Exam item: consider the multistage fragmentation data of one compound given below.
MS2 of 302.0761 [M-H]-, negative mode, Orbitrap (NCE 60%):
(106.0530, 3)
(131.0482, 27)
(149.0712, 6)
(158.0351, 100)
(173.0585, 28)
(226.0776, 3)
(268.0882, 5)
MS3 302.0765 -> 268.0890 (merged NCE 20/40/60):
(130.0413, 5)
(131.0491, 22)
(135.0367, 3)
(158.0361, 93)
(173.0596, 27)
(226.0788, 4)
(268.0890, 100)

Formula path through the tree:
C15H13FN3OS- -(H2S)-> C15H11FN3O-
1. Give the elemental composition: C15H14FN3OS
2. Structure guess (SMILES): CC(=O)Nc1ccc(NC(=S)Nc2ccc(F)cc2)cc1
